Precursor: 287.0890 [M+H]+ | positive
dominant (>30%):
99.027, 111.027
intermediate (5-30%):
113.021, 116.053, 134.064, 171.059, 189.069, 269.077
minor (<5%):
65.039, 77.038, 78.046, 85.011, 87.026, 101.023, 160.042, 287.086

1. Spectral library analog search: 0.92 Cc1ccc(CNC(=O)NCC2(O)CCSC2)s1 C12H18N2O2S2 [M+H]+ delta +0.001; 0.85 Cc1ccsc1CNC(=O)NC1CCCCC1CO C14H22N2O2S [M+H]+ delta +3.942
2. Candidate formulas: C11H18Cl2F2N2 (+0.7 ppm), C10H12F2N6S (+1.8 ppm), C12H18N2O2S2 (+2.6 ppm), C11H14N2O7 (+5.7 ppm), C16H14O5 (-8.4 ppm); 43 CHNOPSFCl formulas within 10 ppm
3. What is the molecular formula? C12H18N2O2S2
4. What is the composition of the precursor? C12H19N2O2S2+
5. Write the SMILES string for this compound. Cc1ccsc1CNC(=O)NCC1(O)CCSC1
6. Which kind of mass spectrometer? Bruker timsTOF Pro 2
7. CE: 20/40/60 eV combined
8. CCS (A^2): 162.6
